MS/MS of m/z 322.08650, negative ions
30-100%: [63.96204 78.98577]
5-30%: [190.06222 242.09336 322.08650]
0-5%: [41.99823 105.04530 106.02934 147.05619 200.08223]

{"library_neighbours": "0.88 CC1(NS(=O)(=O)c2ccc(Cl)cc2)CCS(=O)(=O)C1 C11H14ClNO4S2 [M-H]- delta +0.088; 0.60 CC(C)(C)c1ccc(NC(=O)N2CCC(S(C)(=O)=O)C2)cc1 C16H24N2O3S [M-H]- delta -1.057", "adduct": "[M-H]-", "formula": "C14H17N3O4S", "fragments": "242.09336 C13H12N3O2-; 78.98577 CH3O2S-; 63.96204 O2S-", "diagnostic_ions": "41.99823 = cyanate", "rdbe": "8", "groups": "amide, sulfone, pyrrolidine, furan, pyrazole", "smiles": "Cc1ccc(-c2cc(C(=O)N3CCC(S(C)(=O)=O)C3)n[nH]2)o1", "instrument": "Orbitrap ID-X", "collision_energy": "stepped or merged NCE 20/30/60"}
